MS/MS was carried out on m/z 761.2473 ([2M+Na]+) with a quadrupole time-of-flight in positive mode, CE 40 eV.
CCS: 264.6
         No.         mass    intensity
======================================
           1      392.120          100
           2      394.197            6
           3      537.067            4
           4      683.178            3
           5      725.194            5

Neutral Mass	369.1300
Formula	C17H18F3N3O3
